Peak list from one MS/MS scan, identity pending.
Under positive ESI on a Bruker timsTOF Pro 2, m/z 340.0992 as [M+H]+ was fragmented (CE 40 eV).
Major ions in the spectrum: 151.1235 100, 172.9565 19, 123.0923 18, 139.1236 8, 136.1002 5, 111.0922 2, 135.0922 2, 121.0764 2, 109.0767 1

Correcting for [M+H]+, the parent compound comes out at 340.0992 - 1.0073 = 339.0919 Da.
formula_candidates=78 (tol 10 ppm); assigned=C16H19Cl2N3O; error=+4.1 ppm; rdbe=8
With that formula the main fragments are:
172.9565 C7H3Cl2O+, loss of C9H17N3
151.1235 C9H15N2+, loss of C7H5Cl2NO
139.1236 C8H15N2+, loss of C8H5Cl2NO
136.1002 C8H12N2+, loss of C8H8Cl2NO
123.0923 C7H11N2+, loss of C9H9Cl2NO
Substructure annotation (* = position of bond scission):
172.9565 *C(=O)c1c(Cl)cccc1Cl
151.1235 *Cc1c(CC)nn(C)c1CC
139.1236 *c1c(CC)nn(C)c1CC
136.1002 *c1c(CC)nn(C)c1CC
All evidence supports C16H19Cl2N3O with the connectivity CCc1nn(C)c(CC)c1CNC(=O)c1c(Cl)cccc1Cl.
